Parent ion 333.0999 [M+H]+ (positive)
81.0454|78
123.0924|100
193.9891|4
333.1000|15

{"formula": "C13H15F3N4OS", "fragments": "193.9891 C6H3F3NOS+", "smiles": "Cc1nc(C(F)(F)F)sc1C(=O)NCc1ccn(C(C)C)n1", "instrument": "Bruker timsTOF Pro 2", "collision_energy": "20/40/60 eV combined", "ccs": "175.7"}
